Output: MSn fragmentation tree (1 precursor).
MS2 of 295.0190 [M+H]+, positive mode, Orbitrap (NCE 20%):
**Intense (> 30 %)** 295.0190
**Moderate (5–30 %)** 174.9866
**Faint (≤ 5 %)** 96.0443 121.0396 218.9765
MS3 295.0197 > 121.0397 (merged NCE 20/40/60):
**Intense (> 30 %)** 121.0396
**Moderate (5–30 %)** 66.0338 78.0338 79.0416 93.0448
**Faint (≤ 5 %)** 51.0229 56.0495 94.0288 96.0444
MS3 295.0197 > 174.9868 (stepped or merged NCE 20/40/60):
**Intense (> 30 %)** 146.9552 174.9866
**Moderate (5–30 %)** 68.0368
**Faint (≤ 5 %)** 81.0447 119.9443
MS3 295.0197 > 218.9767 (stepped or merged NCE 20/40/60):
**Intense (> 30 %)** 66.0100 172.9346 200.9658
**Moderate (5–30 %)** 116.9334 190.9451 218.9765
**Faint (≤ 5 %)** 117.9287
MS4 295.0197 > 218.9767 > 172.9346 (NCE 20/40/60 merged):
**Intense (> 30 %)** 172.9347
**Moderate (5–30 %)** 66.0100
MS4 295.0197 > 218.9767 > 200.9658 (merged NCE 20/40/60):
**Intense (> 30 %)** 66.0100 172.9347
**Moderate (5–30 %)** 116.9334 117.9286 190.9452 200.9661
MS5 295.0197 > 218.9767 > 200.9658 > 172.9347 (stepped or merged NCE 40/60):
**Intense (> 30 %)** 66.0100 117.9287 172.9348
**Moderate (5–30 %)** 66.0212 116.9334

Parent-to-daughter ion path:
C11H12BrN4O+ -(C5H7BrN2)-> C6H5N2O+
C11H12BrN4O+ -(C6H4N2O)-> C5H8BrN2+
1. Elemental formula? C11H11BrN4O
2. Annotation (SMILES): CCn1cc(Br)c(C(=O)Nc2cccnc2)n1
